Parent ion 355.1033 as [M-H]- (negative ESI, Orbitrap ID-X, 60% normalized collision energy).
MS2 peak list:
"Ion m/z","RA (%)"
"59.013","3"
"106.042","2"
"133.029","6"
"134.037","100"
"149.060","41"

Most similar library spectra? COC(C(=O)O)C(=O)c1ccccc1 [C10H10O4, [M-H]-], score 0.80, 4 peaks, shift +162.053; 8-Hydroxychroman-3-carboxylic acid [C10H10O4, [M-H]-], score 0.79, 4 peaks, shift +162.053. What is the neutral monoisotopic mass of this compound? 356.1107. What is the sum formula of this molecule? C16H20O9. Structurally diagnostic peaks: 59.013 = acetate or sugar cross-ring ion. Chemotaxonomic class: Organic oxygen compounds > Organooxygen compounds > Carbohydrates and carbohydrate conjugates. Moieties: carboxylic acid; alcohol; methoxy; glycoside; benzene ring. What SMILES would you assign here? O(c1cc(OC)ccc1C=CC(=O)O)C1OC(CO)C(O)C(O)C1O. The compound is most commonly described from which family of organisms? Asteraceae.
